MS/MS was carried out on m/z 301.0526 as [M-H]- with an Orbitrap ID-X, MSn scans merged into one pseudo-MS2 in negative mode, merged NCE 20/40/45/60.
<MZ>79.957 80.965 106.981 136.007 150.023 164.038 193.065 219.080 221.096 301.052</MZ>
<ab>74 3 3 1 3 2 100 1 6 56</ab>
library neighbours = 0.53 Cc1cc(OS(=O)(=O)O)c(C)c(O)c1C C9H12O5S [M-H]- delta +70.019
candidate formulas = C17H15FS2 (-0.1 ppm), C10H17Cl2FN2O3 (-0.5 ppm), C8H18N2O6S2 (-2.5 ppm); 33 CHNOPSFCl formulas within 5 ppm
formula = C8H18N2O6S2
fragments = 221.096 C8H17N2O3S-, 193.065 C6H13N2O3S-, 79.957 O3S-
diagnostic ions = 79.957 = SO3 radical anion
class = Organoheterocyclic compounds > Diazinanes > Piperazines
smiles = O=S(=O)(O)CCN1CCN(CCS(=O)(=O)O)CC1
name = PIPES
